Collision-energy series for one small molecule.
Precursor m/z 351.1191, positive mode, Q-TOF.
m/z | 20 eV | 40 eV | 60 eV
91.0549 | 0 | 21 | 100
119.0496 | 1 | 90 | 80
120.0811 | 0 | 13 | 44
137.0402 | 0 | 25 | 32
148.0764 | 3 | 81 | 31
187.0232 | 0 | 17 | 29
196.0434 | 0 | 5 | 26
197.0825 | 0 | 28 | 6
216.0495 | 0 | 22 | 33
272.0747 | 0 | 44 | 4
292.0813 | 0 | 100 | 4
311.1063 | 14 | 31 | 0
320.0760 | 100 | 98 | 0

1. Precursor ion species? [M+H]+
2. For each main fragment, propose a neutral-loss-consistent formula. 320.0760 C14H9F3N5O+; 311.1063 C15H12FN6O+; 292.0813 C13H9F3N5+; 272.0747 C13H8F2N5+; 216.0495 C7H5F3N5+; 196.0434 C7H4F2N5+; 187.0232 C6H2F3N4+; 148.0764 C9H10NO+
3. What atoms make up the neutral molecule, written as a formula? C15H13F3N6O
4. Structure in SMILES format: N(C)C(=O)c1cccc(CNc2nc(C(F)(F)F)nc3[nH]cnc23)c1
